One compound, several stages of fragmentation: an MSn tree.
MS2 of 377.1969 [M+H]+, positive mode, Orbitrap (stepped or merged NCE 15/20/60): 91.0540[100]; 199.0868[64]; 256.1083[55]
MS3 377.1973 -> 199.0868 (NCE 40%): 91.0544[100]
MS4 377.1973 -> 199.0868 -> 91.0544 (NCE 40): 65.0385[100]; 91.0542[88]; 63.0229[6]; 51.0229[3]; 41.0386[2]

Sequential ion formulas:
C22H25N4O2+ -(C10H14N2O)-> C12H11N2O+ -(C5H4N2O)-> C7H7+
FORMULA: C22H24N4O2
SMILES: c1ccccc1Cn1ncc(C(=O)NCC(=O)Nc2c(C)cccc2C)c1C
